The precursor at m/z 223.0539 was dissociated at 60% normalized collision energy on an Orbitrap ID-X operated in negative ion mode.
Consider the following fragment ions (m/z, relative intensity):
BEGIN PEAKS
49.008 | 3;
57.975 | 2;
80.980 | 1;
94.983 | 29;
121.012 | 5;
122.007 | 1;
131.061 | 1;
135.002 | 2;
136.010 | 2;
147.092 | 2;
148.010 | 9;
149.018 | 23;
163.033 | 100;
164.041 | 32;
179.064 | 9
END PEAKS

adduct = [M-H]-
formula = C10H12N2O2S
smiles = CC(C)c1nn(C)c2sc(C(=O)O)cc12
